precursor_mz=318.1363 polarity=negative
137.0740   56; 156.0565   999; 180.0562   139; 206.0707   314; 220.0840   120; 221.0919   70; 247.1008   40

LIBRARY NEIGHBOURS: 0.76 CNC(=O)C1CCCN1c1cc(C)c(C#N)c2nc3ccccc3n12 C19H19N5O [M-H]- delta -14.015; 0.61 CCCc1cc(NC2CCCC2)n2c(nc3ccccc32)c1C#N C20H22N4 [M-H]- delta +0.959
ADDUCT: [M-H]-
NEUTRAL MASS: 319.1433
FORMULA: C18H17N5O
FRAGMENTS: 221.0919 C14H11N3-, 220.0840 C14H10N3-
GROUPS: amide, nitrile, benzene ring, pyridine, pyrrolidine, imidazole
SMILES: c12nc3ccccc3n1c(N1CCCC1C(N)=O)cc(C)c2C#N
INSTRUMENT: Bruker timsTOF Pro 2
COLLISION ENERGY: 60 eV
CCS: 181.3
